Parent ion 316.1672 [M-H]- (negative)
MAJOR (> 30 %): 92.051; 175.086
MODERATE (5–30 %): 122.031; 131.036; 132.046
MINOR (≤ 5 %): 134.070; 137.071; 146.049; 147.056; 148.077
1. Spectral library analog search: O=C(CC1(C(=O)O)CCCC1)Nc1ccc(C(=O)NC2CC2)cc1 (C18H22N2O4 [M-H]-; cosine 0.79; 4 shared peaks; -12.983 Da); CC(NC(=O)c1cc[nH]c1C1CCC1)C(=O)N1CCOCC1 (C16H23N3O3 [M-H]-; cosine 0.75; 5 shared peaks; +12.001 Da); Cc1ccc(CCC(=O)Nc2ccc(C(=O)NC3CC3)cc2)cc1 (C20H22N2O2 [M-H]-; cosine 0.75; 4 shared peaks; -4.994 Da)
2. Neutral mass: 317.1739
3. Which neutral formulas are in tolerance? C10H23N9OS (-0.5 ppm), C12H26F3N3OS (-1.2 ppm), C17H23N3O3 (+1.7 ppm), C16H28ClNO3 (-4.1 ppm); 22 CHNOPSFCl formulas within 10 ppm
4. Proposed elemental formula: C17H23N3O3
5. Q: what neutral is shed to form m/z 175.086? C7H11NO2
6. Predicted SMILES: C1(NC(=O)c2cccc(NC(=O)CN3CCCC(O)C3)c2)CC1
7. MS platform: Bruker timsTOF Pro 2
8. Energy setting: 60 eV
9. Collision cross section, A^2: 184.1
